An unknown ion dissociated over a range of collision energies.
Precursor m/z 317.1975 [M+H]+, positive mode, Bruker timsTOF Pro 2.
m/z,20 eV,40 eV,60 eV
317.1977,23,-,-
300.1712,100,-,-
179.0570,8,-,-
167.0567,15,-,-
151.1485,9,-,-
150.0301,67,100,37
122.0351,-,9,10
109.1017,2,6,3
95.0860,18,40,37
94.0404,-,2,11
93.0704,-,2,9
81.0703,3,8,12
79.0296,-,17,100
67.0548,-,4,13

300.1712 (C17H22N3O2+) dominates at low energy and 79.0296 (C4H3N2+) at high energy.
Q: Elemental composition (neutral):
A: C17H24N4O2
Q: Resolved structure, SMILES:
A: c1cnc(C(=O)N2CC3(CCCCC3)C2C(C)C)c(C(N)=O)n1
